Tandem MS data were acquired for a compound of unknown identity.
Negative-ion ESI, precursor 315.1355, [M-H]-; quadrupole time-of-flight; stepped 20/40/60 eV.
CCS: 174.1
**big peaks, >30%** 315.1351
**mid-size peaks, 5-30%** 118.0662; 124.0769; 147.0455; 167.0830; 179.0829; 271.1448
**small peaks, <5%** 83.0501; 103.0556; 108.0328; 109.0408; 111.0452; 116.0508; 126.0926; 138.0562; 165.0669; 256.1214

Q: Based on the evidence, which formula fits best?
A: C17H20N2O4
Q: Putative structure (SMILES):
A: c1(C)noc(C(C)C)c1C(=O)NC(Cc1ccccc1)C(=O)O
